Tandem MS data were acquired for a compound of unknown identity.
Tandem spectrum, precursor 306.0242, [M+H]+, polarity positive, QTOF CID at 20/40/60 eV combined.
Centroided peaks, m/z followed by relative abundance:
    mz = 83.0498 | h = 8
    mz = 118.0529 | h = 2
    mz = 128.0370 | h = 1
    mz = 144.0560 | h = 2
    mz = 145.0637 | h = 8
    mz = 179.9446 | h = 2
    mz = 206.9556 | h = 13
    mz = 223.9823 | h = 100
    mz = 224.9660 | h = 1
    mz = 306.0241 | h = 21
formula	C13H12BrN3O
smiles	CC1CC1C(=O)Nc1ccc2cc(Br)cnc2n1
name	(1S,2S)-N-(6-bromo-1,8-naphthyridin-2-yl)-2-methylcyclopropane-1-carboxamide
